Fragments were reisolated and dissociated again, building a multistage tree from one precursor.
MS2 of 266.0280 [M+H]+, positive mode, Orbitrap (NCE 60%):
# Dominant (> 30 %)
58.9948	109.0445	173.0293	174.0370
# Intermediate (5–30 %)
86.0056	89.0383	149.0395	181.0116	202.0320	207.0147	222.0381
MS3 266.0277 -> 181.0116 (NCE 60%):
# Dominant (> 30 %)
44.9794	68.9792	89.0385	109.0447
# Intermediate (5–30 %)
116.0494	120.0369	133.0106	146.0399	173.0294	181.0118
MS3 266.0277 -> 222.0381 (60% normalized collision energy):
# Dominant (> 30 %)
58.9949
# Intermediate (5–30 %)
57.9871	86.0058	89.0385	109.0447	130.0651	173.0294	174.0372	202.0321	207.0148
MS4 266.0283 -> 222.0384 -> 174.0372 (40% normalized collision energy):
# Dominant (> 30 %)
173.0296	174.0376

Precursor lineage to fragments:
C12H9FNO3S+ -(CO2)-> C11H9FNOS+ -(CHFO)-> C10H8NS+
Question: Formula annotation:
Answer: C12H8FNO3S
Question: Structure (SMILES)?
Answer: c1(C=Cc2ncc(C(=O)O)s2)ccc(O)c(F)c1
